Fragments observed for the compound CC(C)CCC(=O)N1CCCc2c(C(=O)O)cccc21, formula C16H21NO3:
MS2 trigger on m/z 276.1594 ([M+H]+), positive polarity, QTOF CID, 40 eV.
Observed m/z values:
77.039, Intensität 2 <C6H5+>;
79.055, Intensität 7 <C6H7+>;
81.070, Intensität 21 <C6H9+>;
106.066, Intensität 100 <C7H8N+>;
132.081, Intensität 6 <C9H10N+>;
133.088, Intensität 7 <C9H11N+>;
134.097, Intensität 21 <C9H12N+>;
150.056, Intensität 50 <C8H8NO2+>;
160.076, Intensität 9 <C10H10NO+>;
178.087, Intensität 9 <C10H12NO2+>
Collision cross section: 166.4
